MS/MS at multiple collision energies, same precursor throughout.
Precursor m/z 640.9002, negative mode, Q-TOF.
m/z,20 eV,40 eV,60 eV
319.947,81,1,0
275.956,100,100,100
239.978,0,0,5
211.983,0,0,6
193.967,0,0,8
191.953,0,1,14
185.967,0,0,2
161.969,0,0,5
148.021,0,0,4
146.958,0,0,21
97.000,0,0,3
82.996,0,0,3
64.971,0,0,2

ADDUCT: [2M-H]-
FORMULA: C10H8ClNO5S2
SMILES: O=C(O)c1cc(S(=O)(=O)NCc2ccc(Cl)o2)cs1
